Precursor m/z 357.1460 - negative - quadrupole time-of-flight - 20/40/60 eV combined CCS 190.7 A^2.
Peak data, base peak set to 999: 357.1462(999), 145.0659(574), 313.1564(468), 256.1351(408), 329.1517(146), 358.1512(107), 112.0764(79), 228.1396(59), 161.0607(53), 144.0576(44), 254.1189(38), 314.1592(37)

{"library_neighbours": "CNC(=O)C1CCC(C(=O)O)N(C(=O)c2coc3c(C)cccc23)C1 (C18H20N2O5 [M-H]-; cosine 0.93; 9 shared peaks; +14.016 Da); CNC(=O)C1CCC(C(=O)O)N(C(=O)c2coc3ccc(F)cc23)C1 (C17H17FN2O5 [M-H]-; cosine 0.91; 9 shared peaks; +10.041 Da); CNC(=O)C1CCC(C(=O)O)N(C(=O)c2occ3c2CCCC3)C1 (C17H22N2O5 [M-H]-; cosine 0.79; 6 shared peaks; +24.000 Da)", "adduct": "[M-H]-", "formula": "C19H22N2O5", "fragments": "329.1517 C18H21N2O4-, 313.1564 C18H21N2O3-, 256.1351 C16H18NO2-, 145.0659 C10H9O-, 112.0764 C6H10NO-", "rdbe": "10", "groups": "carboxylic acid; amide; benzene ring; piperidine; furan", "name": "(2S,5S)-1-(5,6-dimethyl-1-benzofuran-3-carbonyl)-5-(methylcarbamoyl)piperidine-2-carboxylic acid", "smiles": "CNC(=O)C1CCC(C(=O)O)N(C(=O)c2coc3cc(C)c(C)cc23)C1"}
